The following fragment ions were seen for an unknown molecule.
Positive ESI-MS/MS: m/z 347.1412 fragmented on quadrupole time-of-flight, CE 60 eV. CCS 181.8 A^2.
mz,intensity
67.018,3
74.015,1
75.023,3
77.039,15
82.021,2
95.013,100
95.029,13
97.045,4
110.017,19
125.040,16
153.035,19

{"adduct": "[M+H]+", "neutral_mass": "346.1329", "precursor_ion": "C18H20FN2O4+", "fragments": "153.035 C8H6FO2+, 125.040 C7H6FO+, 110.017 C6H3FO+, 97.045 C6H6F+, 95.029 C6H4F+, 95.013 C5H3O2+, 77.039 C6H5+", "diagnostic_ions": "77.039 = phenyl", "formula": "C18H19FN2O4", "rdbe": "10", "groups": "amide, methoxy, benzene ring, piperidine, furan, aryl fluoride", "name": "2-fluoro-N-[1-(furan-3-carbonyl)piperidin-4-yl]-3-methoxybenzamide", "smiles": "COc1cccc(C(=O)NC2CCN(C(=O)c3ccoc3)CC2)c1F"}
